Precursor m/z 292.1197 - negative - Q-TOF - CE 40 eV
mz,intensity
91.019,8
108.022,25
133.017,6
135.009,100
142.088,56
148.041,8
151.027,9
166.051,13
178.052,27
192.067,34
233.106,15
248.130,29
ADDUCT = [M-H]-
CANDIDATE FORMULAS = C16H23NS2 (-0.7 ppm), C11H15F4N5 (+2.1 ppm), C15H19NO5 (+2.2 ppm), C10H20ClF4N3 (-4.1 ppm), C10H19F4NO4 (+6.7 ppm); 22 CHNOPSFCl formulas within 10 ppm
FORMULA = C15H19NO5
PRECURSOR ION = C15H18NO5-
FRAGMENTS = 248.130 C14H18NO3-; 233.106 C13H15NO3-; 192.067 C10H10NO3-; 178.052 C9H8NO3-; 166.051 C8H8NO3-; 142.088 C7H12NO2-; 135.009 C7H3O3-; 108.022 C6H4O2-
SMILES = COc1ccc(C(=O)N2CC(C(=O)O)CCC2C)c(O)c1
